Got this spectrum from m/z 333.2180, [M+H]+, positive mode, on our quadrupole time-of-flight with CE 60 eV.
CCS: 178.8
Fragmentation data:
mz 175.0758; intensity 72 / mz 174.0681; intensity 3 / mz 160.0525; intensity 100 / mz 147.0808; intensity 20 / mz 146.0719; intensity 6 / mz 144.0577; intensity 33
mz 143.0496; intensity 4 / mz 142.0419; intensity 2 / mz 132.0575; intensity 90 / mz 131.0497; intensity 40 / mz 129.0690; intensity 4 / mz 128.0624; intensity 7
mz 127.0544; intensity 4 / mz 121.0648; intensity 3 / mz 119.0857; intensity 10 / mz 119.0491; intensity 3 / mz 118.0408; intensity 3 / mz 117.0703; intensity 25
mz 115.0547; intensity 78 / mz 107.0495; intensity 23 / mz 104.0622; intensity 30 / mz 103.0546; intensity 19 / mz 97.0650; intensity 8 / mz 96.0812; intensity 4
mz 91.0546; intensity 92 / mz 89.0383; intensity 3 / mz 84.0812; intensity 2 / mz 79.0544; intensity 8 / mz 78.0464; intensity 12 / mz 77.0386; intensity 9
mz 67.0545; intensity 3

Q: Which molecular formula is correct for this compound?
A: C19H28N2O3
Q: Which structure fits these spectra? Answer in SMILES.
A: COc1cccc2cc(C(C)NCC3(N(C)C)CCOCC3)oc12
